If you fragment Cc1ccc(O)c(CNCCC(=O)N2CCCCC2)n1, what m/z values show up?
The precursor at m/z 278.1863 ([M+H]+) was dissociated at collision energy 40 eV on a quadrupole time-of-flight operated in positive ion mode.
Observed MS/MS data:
122.0606	100	C7H8NO+
140.1075	44	C8H14NO+
94.0657	15	C6H8N+
86.0969	10	C5H12N+
112.0763	8	C6H10NO+
151.0875	7	C8H11N2O+
128.1076	6	C7H14NO+
